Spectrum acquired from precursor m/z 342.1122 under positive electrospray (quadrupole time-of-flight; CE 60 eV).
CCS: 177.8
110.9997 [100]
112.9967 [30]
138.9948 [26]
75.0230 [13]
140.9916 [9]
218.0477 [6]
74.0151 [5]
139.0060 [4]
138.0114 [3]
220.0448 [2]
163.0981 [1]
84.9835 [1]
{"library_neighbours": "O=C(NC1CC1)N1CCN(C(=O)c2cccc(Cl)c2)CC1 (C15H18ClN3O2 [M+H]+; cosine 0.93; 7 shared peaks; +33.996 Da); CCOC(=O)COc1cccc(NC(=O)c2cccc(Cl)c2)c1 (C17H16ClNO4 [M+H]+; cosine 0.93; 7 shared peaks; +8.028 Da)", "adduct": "[M+H]+", "formula": "C17H16ClN5O", "smiles": "Cc1cc(C)nc(-n2nc(C)cc2NC(=O)c2cccc(Cl)c2)n1"}
